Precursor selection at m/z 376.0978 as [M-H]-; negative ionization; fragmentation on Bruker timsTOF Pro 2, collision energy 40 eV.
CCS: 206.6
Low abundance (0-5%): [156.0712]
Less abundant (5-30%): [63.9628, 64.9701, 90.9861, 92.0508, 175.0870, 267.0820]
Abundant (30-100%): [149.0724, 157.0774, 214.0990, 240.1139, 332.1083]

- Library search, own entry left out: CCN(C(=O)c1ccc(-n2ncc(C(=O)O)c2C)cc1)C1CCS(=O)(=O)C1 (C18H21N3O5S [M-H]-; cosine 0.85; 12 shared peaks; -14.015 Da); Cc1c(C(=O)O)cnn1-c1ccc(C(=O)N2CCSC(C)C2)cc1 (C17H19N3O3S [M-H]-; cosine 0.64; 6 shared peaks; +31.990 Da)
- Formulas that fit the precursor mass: C17H19N3O5S (+1.4 ppm), C10H22ClF2N7S2 (+4.3 ppm), C17H16FN3O6 (+7.3 ppm); 122 CHNOPSFCl formulas within 10 ppm
- Give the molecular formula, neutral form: C17H19N3O5S
- Interpreted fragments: 332.1083 C16H18N3O3S-; 214.0990 C12H12N3O-; 157.0774 C10H9N2-
- Structural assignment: Cc1c(C(=O)O)cnn1-c1ccc(C(=O)N(C)C2CCS(=O)(=O)C2)cc1
